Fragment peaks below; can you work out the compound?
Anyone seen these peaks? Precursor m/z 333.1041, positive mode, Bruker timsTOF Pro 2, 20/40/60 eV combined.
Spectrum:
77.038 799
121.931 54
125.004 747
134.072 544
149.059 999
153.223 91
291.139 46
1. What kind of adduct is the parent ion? [M+H]+
2. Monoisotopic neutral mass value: 332.0961
3. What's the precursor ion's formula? C14H22ClN2O3S+
4. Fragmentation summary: 77.038 C6H5+
5. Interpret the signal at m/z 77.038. C6H5+
6. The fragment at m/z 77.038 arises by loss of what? C8H17ClN2O3S
7. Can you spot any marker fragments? 77.038 = phenyl
8. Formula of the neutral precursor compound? C14H21ClN2O3S
9. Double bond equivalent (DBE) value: 5
10. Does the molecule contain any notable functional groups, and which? amide; sulfonamide; benzene ring; aryl chloride
11. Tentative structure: CN(CCc1ccc(Cl)cc1)C(=O)CCS(=O)(=O)N(C)C
